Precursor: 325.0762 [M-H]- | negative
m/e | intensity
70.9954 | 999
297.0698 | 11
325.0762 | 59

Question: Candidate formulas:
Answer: C16H14N4O2S (-0.8 ppm), C24H10N2 (-2.8 ppm), C9H14N10S2 (-2.9 ppm), C13H20F2O3S2 (+3.9 ppm); 40 CHNOPSFCl formulas within 5 ppm
Question: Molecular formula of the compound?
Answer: C16H14N4O2S
Question: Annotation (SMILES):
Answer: Cc1nnsc1C(=O)NCc1cccc(Oc2ccccn2)c1
Question: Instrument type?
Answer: Orbitrap ID-X
Question: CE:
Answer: NCE 15
